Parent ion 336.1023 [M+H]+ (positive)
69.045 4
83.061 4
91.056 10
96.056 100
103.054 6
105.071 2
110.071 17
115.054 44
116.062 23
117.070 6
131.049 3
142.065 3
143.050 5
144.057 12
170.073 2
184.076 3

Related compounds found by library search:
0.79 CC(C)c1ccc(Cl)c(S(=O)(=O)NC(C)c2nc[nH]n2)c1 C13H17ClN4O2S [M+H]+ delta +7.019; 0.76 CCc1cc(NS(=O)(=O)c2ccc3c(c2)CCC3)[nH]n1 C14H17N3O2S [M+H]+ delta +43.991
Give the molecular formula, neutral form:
C15H17N3O4S
Main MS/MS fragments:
143.050 C10H7O+; 117.070 C9H9+; 116.062 C9H8+; 115.054 C9H7+; 110.071 C5H8N3+; 103.054 C8H7+; 96.056 C4H6N3+; 91.056 C7H7+
Motif-indicating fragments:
91.056 = benzyl/tropylium
Identify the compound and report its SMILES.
c1c(C(=O)O)cc2c(c1S(=O)(=O)Nc1cnn(CC)c1)CCC2
MS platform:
Bruker timsTOF Pro 2
Energy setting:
60 eV
